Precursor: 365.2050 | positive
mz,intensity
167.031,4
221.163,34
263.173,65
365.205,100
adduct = [M+Na]+
candidate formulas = C17H30N2O5 (+0.9 ppm), C18H34N2S2 (-1.6 ppm), C20H35ClS (+2.9 ppm), C18H26N6O (-3.0 ppm); 14 CHNOPSFCl formulas within 5 ppm
formula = C17H30N2O5
groups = ester, amide, epoxide
smiles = CCOC(=O)C1OC1C(=O)NC(CC(C)C)C(=O)NCCC(C)C
name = Aloxistatin
instrument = Orbitrap ID-X
collision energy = NCE 20%
